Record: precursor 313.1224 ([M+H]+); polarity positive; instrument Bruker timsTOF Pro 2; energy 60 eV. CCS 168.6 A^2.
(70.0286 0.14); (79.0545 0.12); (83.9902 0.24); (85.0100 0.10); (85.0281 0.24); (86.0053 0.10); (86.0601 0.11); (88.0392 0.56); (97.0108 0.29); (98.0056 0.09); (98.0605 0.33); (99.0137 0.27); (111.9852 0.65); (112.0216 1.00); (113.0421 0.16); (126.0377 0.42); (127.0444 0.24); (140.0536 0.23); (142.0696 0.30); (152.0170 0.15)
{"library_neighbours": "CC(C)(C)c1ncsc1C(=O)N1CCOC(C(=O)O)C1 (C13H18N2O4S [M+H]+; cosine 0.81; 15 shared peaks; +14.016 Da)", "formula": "C14H20N2O4S", "fragments": "126.0377 C6H8NS+, 111.9852 C4H2NOS+, 88.0392 C3H6NO2+", "rdbe": "6", "smiles": "CC(C)(C)c1ncsc1C(=O)N1CCOC(CC(=O)O)C1"}
